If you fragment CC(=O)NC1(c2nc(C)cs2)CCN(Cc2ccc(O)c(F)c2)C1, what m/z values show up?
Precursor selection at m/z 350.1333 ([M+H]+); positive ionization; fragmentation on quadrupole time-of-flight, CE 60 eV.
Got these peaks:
mass/charge: 77.0389, 100.0222, 105.0343, 112.0220, 125.0405, 138.0378, 140.0537, 167.0644
I(rel): 0.19, 0.30, 0.21, 0.03, 1.00, 0.16, 0.08, 0.17
CCS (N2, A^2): 182.0
